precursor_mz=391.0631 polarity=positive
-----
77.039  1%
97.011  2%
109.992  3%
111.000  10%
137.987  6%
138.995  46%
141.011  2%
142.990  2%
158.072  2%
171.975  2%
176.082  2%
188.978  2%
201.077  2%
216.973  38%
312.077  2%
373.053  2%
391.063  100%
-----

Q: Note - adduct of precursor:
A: [M+H]+
Q: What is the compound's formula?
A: C17H15ClN4O3S
Q: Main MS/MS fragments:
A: 216.973 C8H6ClO3S+, 138.995 C7H4ClO+, 111.000 C6H4Cl+
Q: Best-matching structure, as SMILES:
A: N(C(=O)c1ccc(Cl)c(S(C)(=O)=O)c1)c1cccc(-c2ncn(C)n2)c1
Q: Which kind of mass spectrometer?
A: Bruker timsTOF Pro 2
Q: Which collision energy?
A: stepped 20/40/60 eV
Q: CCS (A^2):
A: 182.8
